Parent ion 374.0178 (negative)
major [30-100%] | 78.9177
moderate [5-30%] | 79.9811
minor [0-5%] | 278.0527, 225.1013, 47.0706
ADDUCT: [M-H]-
NEUTRAL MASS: 375.0252
FORMULA: C13H18BrN3O3S
FRAGMENTS: 79.9811 H2NO2S-, 78.9177 Br-
DIAGNOSTIC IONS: 78.9177 = bromide
GROUPS: amide; primary amine; sulfonamide; benzene ring; pyrrolidine; aryl bromide
SMILES: c1c(Br)cc(S(N)(=O)=O)c(C)c1C(=O)N1CCC(CN)C1
INSTRUMENT: Bruker timsTOF Pro 2
COLLISION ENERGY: 60 eV
CCS: 182.4
